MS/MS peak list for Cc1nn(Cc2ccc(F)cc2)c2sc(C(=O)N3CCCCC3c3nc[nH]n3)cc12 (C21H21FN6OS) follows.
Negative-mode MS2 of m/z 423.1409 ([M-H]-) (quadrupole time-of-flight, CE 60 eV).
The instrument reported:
(94.984,61), (107.049,107), (134.073,93), (135.002,58), (136.010,1000), (149.083,70), (151.099,29), (177.078,109), (245.057,126)
CCS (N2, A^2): 208.0
